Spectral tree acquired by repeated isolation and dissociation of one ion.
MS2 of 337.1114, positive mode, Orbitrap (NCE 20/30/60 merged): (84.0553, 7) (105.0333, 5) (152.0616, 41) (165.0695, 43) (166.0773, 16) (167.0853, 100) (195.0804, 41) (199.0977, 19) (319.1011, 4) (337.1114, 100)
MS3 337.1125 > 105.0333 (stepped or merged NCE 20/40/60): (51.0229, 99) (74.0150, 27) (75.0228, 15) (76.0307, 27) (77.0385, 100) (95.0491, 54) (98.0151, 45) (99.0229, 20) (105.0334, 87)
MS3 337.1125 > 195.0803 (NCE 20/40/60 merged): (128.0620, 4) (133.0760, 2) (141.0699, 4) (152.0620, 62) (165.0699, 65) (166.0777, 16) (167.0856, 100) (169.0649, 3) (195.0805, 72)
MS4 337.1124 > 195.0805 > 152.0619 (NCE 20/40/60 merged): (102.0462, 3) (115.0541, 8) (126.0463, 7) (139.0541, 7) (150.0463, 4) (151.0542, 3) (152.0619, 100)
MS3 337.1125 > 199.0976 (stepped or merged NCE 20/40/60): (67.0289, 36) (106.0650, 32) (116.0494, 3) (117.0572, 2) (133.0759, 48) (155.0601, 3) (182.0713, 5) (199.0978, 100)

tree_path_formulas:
C18H17N4OS+ -(C11H12N4S)-> C7H5O+
C18H17N4OS+ -(C4H6N4S)-> C14H11O+ -(C2H3O)-> C12H8+
ADDUCT	[M+H]+
FORMULA	C18H16N4OS
SMILES	Nc1cc(N)nc(SC(C(=O)c2ccccc2)c2ccccc2)n1
